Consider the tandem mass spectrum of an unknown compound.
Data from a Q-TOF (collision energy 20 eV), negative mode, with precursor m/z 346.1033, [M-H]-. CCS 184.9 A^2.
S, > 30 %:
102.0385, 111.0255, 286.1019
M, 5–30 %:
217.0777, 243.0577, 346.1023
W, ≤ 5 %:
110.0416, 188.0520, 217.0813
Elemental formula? C17H18FN3O2S. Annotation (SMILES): O=C(NCc1cccnc1Oc1cccc(F)c1)N1CCSCC1.
